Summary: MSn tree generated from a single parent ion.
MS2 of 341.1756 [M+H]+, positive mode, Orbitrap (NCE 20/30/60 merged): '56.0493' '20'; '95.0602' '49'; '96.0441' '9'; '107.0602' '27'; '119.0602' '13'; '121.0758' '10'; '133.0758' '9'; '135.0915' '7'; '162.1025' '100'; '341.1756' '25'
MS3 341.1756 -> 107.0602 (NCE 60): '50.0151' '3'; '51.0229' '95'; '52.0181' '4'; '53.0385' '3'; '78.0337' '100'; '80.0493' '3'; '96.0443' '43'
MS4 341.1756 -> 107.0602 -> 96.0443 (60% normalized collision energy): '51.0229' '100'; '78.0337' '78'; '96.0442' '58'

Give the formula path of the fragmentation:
C22H21N4+ -(C16H14N2)-> C6H7N2+
FORMULA: C22H20N4
SMILES: c12ccccc1-c1ccccc1C2=NN1CCN(c2ccccn2)CC1
